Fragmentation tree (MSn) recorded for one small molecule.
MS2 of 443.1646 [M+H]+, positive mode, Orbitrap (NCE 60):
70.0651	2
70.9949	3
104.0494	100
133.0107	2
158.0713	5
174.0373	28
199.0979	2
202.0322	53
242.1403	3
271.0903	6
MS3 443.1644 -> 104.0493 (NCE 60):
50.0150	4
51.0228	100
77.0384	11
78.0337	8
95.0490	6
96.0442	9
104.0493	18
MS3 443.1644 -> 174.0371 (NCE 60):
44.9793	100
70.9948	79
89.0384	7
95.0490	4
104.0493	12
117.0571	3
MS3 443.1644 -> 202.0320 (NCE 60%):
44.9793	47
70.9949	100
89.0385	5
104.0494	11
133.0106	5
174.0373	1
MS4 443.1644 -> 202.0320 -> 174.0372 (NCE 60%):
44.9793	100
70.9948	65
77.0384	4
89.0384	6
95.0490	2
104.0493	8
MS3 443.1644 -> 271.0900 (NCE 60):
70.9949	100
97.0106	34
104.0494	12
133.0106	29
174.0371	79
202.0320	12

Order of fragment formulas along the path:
C24H23N6OS+ -(C14H15N5O)-> C10H8NS+
C24H23N6OS+ -(C13H15N5)-> C11H8NOS+ -(CO)-> C10H8NS+
C24H23N6OS+ -(C9H8N4)-> C15H15N2OS+
1. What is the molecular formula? C24H22N6OS
2. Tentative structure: c1(-c2ccccc2)nc(C)c(C(=O)N2CCN(c3ccc(-c4ccncc4)nn3)CC2)s1
